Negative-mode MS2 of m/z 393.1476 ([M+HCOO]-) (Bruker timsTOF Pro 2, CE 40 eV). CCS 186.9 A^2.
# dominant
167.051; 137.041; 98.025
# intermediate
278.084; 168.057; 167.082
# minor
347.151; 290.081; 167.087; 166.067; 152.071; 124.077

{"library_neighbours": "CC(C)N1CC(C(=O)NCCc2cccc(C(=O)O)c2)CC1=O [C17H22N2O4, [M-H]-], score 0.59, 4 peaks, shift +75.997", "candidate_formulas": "C18H21FN2O4 (+2.5 ppm), C14H20N8OS (+3.8 ppm), C10H25FN4O6S (+4.3 ppm), C18H22ClFN4 (-6.6 ppm); 69 CHNOPSFCl formulas within 10 ppm", "formula": "C18H21FN2O4", "precursor_ion": "C19H22FN2O6-", "fragments": "278.084 C14H13FNO4-; 137.041 C8H6FO-; 98.025 C4H4NO2-", "smiles": "O=C(NCCc1cc(F)cc2c1OCOC2)C1CC(=O)N(C2CC2)C1"}
